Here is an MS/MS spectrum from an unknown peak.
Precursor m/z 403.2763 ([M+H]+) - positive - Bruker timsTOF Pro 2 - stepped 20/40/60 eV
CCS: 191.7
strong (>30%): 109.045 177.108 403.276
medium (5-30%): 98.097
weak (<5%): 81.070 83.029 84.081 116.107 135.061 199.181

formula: C24H35FN2O2
groups: amide, tertiary amine, benzene ring, piperidine, pyrrolidine, aryl fluoride
smiles: O=C(N1CCC(OCCN2CCCC2)CC1)C1(c2ccc(F)cc2)CCCCC1
